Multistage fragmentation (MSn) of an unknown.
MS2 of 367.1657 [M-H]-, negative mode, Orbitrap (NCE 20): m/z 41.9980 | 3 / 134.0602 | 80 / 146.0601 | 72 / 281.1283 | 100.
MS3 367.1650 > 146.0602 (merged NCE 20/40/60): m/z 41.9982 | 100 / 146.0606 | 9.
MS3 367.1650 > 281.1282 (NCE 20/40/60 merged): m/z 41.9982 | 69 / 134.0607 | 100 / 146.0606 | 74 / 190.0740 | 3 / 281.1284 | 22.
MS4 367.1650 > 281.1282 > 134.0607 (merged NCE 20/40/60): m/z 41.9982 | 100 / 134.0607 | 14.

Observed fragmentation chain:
C21H23N2O4- -(C12H15NO3)-> C9H8NO-
C21H23N2O4- -(C4H6O2)-> C17H17N2O2- -(C9H9NO)-> C8H8NO-
1. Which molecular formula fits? C21H24N2O4
2. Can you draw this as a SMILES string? COC(=O)CCNC(=O)C(Cc1ccccc1)NC(=O)c1ccc(C)cc1
